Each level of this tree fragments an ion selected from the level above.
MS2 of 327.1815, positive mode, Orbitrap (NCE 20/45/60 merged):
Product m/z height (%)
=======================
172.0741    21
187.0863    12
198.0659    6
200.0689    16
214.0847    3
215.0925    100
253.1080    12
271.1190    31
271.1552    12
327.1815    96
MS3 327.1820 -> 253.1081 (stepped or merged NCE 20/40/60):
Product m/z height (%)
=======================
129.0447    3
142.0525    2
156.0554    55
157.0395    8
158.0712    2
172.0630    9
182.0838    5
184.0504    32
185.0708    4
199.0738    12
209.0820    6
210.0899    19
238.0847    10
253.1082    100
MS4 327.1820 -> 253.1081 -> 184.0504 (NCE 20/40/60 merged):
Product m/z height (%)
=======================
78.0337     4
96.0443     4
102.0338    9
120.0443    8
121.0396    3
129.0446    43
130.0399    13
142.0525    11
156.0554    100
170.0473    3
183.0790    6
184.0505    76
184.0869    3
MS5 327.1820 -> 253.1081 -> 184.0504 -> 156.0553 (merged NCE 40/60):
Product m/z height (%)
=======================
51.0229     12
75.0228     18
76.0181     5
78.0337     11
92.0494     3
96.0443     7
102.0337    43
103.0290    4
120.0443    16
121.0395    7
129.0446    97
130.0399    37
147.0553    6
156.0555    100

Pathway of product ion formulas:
C18H23N4O2+ -(C4H10O)-> C14H13N4O+
ADDUCT: [M+H]+
FORMULA: C18H22N4O2
SMILES: CCC(=O)Nc1nn(CC(C)C)c2nc3ccc(OC)cc3cc12
